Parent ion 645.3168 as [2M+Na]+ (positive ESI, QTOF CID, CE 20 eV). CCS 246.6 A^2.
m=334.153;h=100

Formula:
C18H21N3O2
Give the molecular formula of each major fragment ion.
334.153 C18H21N3NaO2+
Number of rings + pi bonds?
10
